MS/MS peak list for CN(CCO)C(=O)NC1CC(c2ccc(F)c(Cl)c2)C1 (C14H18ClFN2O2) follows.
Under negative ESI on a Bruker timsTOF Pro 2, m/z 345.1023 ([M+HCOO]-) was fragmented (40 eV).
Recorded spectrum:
Large [over 30%]: 224.0285 [C11H8ClFNO-]. Medium [5 to 30%]: 90.9906 / 209.0059 / 299.0989 [C14H17ClFN2O2-].
CCS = 193.8
